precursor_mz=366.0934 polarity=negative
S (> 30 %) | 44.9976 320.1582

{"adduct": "[M+Cl]-", "neutral_mass": "331.1242", "candidate_formulas": "C18H21NO3S (-0.7 ppm), C12H24Cl2FN3O2 (+3.1 ppm), C13H21F4NO2S (+3.3 ppm), C11H18FN7O2S (+4.0 ppm), C13H16F3N5O2 (-4.9 ppm); 27 CHNOPSFCl formulas within 5 ppm", "formula": "C18H21NO3S", "rdbe": "9", "smiles": "CCSc1ccccc1C(=O)NCC1(O)CCCc2occc21", "instrument": "Orbitrap ID-X", "collision_energy": "15% (normalized)"}
